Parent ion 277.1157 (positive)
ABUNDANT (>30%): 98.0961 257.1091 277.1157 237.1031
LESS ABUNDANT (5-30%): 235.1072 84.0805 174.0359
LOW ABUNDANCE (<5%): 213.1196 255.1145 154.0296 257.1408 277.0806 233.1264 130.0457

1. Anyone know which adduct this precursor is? [M+H]+
2. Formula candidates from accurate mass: C12H15F3N2O2 (-0.5 ppm), C17H18ClF (+1.1 ppm), C15H17FN2S (-4.4 ppm); 10 CHNOPSFCl formulas within 5 ppm
3. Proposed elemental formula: C12H15F3N2O2
4. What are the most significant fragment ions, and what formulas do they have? 257.1091 C12H15F2N2O2+, 237.1031 C12H14FN2O2+, 213.1196 C11H15F2N2+, 174.0359 C7H6F2NO2+, 98.0961 C6H12N+, 84.0805 C5H10N+
5. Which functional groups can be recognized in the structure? carboxylic acid; secondary amine; piperidine; trifluoromethyl
6. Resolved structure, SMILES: O=C(O)c1cn(CC2CCCCN2)cc1C(F)(F)F
7. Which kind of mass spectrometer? Orbitrap ID-X
8. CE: 20% (normalized)
